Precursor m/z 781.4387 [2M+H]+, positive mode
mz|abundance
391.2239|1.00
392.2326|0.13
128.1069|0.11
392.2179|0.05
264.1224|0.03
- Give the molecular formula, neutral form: C21H30N2O5
- Annotated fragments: 391.2239 C21H31N2O5+, 264.1224 C14H18NO4+, 128.1069 C7H14NO+
- Resolved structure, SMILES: COc1cc(OC)cc(C(=O)NC(C(=O)NC2CC3OCCCC23)C(C)C)c1
- Instrument: Bruker timsTOF Pro 2
- Which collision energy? 20 eV
- CCS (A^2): 280.0
